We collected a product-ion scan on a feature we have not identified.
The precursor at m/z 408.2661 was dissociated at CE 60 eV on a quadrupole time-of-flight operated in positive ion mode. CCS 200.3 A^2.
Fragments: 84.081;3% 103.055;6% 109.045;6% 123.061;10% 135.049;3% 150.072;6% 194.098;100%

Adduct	[M+H]+
Formula	C22H34FN3O3
Smiles	COC1CCN(C(C)(C)CNC(=O)C(c2cccc(F)c2)N2CCOCC2)CC1
